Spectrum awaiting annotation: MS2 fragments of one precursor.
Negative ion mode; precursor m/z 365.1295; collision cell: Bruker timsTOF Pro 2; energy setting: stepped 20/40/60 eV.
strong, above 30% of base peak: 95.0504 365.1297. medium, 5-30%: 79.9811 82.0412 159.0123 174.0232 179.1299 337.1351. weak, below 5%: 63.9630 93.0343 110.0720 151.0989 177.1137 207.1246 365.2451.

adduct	[M-H]-
neutral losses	CO (carbon monoxide) to 337.1351
formula	C16H22N4O4S
groups	lactam, sulfonamide, furan, pyrazole
smiles	O=S(=O)(NC1CCCN(c2ccnn2CC)C1=O)c1cc(C)oc1C
